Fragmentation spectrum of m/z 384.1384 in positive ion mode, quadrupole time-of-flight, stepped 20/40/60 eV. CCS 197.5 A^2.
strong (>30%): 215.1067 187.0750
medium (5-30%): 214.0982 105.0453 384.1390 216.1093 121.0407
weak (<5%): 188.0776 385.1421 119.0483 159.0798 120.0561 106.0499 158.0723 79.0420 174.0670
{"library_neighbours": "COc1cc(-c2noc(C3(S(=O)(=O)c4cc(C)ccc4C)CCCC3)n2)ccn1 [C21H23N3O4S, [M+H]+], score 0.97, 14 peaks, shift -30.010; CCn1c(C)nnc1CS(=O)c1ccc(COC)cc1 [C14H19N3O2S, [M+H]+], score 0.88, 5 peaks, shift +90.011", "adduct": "[M+H]+", "formula": "C20H21N3O3S", "precursor_ion": "C20H22N3O3S+", "groups": "sulfone, benzene ring, pyridine", "smiles": "Cc1ccc(C)c(S(=O)(=O)C2(c3nc(-c4ccncc4)no3)CCCC2)c1"}
